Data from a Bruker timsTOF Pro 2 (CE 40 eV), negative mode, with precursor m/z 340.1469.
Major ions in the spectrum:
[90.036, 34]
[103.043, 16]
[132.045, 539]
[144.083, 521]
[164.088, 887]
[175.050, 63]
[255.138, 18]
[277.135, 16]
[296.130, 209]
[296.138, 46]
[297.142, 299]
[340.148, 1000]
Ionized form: [M-H]-
State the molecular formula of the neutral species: C19H20FN3O2
Record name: N-[4-(carbamoylmethyl)phenyl]-3-fluoro-4-(pyrrolidin-1-yl)benzamide
Give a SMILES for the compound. NC(=O)Cc1ccc(NC(=O)c2ccc(N3CCCC3)c(F)c2)cc1
